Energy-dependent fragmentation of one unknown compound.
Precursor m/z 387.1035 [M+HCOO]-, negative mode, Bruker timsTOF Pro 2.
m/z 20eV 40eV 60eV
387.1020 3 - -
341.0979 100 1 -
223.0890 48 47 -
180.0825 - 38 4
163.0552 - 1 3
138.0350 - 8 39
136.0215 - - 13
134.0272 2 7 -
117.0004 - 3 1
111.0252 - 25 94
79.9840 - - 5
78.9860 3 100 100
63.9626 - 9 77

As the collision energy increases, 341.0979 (C15H18FN2O4S-) gives way to 78.9860 (CH3O2S-) as the dominant ion.
FORMULA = C15H19FN2O4S
SMILES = C1(NC(=O)NC2CCCOc3ccc(F)cc32)CCS(=O)(=O)C1
NAME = 3-(1,1-dioxo-1lambda6-thiolan-3-yl)-1-(7-fluoro-2,3,4,5-tetrahydro-1-benzoxepin-5-yl)urea
